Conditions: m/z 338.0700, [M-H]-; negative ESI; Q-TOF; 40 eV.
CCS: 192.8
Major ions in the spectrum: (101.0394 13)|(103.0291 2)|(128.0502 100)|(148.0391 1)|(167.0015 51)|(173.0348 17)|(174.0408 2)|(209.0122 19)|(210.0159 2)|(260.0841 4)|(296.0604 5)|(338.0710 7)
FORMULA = C18H14ClN3O2
SMILES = c1cccc2cncc(C(=O)Nc3ccc(Cl)c(NC(C)=O)c3)c12
